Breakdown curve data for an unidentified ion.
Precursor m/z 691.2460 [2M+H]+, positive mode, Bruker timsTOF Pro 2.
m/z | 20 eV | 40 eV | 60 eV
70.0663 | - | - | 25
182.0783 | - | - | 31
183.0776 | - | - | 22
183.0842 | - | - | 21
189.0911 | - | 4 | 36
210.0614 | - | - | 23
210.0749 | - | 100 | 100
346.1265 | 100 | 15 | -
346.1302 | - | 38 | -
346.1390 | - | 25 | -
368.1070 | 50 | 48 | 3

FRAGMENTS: 346.1265 C16H19F3NO4+; 189.0911 C12H13O2+; 182.0783 C7H11F3NO+; 70.0663 C4H8N+
FORMULA: C16H18F3NO4
SMILES: O=C(COCC(F)(F)F)N1CCCC1c1cccc2c1OCCO2
